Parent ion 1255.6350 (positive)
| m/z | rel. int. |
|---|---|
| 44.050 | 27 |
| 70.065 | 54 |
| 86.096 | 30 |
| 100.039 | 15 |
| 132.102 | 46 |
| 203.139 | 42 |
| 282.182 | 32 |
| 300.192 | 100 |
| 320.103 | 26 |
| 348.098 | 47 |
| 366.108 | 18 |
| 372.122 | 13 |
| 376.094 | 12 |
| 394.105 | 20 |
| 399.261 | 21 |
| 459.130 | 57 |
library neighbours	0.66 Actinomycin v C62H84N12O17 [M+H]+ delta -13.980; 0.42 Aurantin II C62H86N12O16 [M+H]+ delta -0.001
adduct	[M+H]+
neutral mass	1254.6285
formula	C62H86N12O16
class	Organic acids and derivatives > Peptidomimetics > Depsipeptides
np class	Amino acids and Peptides / Oligopeptides / Actinomycins
groups	lactone; amide; lactam; aniline nitrogen; benzene ring; pyrrolidine
smiles	Cc1c2oc3c(C)ccc(C(=O)NC4C(=O)NC(C(C)C)C(=O)N5CCCC5C(=O)N(C)CC(=O)N(C)C(C(C)C)C(=O)OC4C)c3nc-2c(C(=O)NC2C(=O)NC(C(C)C)C(=O)N3CCCC3C(=O)N(C)CC(=O)N(C)C(C(C)C)C(=O)OC2C)c(N)c1=O
name	Actinomycin D
reported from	Streptomyces parvulus, Streptomyces anthocyanicus, among others
instrument	Orbitrap ID-X, MSn scans merged into one pseudo-MS2
collision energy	NCE 20/30/40/60 merged
